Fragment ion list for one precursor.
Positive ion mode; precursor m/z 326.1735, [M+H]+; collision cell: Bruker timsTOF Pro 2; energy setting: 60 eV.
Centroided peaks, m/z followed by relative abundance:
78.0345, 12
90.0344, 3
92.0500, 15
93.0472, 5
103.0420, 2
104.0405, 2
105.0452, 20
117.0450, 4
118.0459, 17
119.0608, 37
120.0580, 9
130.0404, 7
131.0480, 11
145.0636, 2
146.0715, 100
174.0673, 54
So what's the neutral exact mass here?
325.1651
Top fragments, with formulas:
174.0673 C9H8N3O+, 146.0715 C8H8N3+, 119.0608 C7H7N2+
Assign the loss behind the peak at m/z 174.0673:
C7H12N4
Chemical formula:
C16H19N7O
Double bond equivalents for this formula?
11
Which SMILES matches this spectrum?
Cc1nn(C)c2ncc(C(=O)N3CCCCC3c3nc[nH]n3)cc12
